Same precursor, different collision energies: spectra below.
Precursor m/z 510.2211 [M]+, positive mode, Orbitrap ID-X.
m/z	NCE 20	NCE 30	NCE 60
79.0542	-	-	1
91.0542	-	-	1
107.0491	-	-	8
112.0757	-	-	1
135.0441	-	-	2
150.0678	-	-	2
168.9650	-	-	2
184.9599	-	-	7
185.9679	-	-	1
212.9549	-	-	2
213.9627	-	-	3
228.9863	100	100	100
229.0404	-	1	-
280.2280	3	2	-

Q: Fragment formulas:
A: 228.9863 C9H10BrO2+
Q: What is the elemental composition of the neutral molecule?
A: C26H41BrNO4+
Q: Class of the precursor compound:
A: Lipids and lipid-like molecules > Prenol lipids > Monoterpenoids
Q: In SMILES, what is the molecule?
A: COc1cc(Br)c(C[N+]2(CCOCCC3CCC4CC3C4(C)C)CCOCC2)cc1OC
Q: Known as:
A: Pinaverium
